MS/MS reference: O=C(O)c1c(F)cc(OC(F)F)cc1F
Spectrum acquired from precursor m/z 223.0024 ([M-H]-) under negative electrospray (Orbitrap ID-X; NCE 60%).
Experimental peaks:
m/z 89.0033 I 100; m/z 109.0097 I 36 = C6H2FO-; m/z 111.0054 I 11 = C6HF2-; m/z 139.0004 I 11 = C7HF2O-; m/z 90.9990 I 8 = C6F-; m/z 118.9941 I 7; m/z 159.0065 I 5 = C7H2F3O-; m/z 61.0083 I 2
